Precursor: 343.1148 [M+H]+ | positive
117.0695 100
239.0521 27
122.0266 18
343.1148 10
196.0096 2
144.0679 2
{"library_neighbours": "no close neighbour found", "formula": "C15H22N2O3S2", "smiles": "CN(CC(=O)N1CCSC(c2ccccc2)CC1)S(C)(=O)=O", "instrument": "Orbitrap ID-X", "collision_energy": "NCE 20"}
